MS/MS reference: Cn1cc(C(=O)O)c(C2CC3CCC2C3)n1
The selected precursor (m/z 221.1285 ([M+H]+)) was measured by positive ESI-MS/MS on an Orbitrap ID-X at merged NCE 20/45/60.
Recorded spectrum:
221.1284:100[C12H17N2O2+] 95.0852:30[C7H11+] 67.0539:22[C5H7+] 55.0540:6[C4H7+] 139.0500:5[C6H7N2O2+] 185.1073:4[C12H13N2+] 93.0695:4[C7H9+] 83.0600:3[C4H7N2+] 135.0550:2[C7H7N2O+]
